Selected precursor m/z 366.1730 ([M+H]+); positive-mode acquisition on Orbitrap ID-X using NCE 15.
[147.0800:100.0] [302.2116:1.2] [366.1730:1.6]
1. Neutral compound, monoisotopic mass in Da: 365.1661
2. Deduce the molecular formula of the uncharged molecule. C19H27NO4S
3. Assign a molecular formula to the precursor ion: C19H28NO4S+
4. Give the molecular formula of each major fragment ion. 147.0800 C10H11O+
5. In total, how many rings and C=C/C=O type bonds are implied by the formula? 7
6. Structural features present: sulfonamide, benzene ring, pyrrolidine
7. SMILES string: CCOC1CC2(CCN(S(=O)(=O)CCc3ccc4c(c3)CCO4)C2)C1
8. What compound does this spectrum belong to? 6-[2-(2,3-dihydro-1-benzofuran-5-yl)ethanesulfonyl]-2-ethoxy-6-azaspiro[3.4]octane
